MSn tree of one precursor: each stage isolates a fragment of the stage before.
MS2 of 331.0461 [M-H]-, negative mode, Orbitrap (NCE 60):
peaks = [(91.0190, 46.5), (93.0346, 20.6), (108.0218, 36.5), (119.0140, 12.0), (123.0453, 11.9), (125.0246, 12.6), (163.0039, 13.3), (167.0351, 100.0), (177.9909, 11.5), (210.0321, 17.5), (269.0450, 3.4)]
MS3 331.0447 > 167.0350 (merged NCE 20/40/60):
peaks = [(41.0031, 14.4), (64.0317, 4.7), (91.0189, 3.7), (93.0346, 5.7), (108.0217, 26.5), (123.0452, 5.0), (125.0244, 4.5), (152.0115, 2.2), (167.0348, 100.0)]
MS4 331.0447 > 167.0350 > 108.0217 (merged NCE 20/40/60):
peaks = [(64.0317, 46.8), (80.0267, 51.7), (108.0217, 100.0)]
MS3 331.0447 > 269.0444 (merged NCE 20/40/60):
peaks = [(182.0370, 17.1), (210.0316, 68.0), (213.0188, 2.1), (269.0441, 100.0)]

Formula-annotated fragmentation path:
C16H11O8- -(C8H4O4)-> C8H7O4- -(C2H3O2)-> C6H4O2-
C16H11O8- -(CH2O3)-> C15H9O5-
Which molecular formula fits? C16H12O8. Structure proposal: COC(=O)c1cc(O)c(C(=O)c2c(O)cccc2C(=O)O)c(O)c1.
